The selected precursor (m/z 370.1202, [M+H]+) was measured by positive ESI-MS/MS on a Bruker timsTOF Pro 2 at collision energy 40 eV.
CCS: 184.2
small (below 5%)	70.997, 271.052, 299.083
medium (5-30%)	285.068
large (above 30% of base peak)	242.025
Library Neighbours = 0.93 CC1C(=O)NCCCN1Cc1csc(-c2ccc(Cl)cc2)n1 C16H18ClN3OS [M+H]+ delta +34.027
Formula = C17H18F3N3OS
Fragments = 299.083 C14H14F3N2S+; 285.068 C13H12F3N2S+; 271.052 C12H10F3N2S+; 242.025 C11H7F3NS+
Smiles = c1cc(C(F)(F)F)ccc1-c1nc(CN2CCCNC(=O)C2C)cs1
Name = 3-methyl-4-({2-[4-(trifluoromethyl)phenyl]-1,3-thiazol-4-yl}methyl)-1,4-diazepan-2-one
